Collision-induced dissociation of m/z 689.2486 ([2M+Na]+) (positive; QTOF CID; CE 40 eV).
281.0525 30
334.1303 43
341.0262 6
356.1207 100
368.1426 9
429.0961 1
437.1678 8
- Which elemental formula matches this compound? C17H17F2N3O2
- Structure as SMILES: CCCc1nc(-c2noc(CC(C)c3ccc(F)cc3F)n2)co1
